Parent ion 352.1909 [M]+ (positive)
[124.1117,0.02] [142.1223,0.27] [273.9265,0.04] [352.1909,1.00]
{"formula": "C22H26NO3+", "class": "Benzenoids > Benzene and substituted derivatives > Diphenylmethanes", "smiles": "c1cccc(C(O)(C(=O)OC2C[N+]3(C)CCC2CC3)c2ccccc2)c1", "instrument": "Orbitrap ID-X", "collision_energy": "NCE 20"}
